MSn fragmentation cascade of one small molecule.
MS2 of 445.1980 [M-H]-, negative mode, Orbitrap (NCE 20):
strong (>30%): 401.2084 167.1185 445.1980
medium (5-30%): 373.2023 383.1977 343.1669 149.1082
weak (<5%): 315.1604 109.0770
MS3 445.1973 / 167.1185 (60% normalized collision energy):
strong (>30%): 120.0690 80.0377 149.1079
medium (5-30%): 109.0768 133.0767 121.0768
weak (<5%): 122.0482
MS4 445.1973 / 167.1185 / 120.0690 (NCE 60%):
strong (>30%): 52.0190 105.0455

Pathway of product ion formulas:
C24H25N6O3-, minus C15H10N4O2 gives C9H15N2O-, minus C2H7O gives C7H8N2-
formula	C24H26N6O3
class	Benzenoids > Benzene and substituted derivatives > Biphenyls and derivatives
name	Olmesartan
smiles	c1cc(Cn2c(CCC)nc(C(C)(C)O)c2C(=O)O)ccc1-c1ccccc1-c1nn[nH]n1
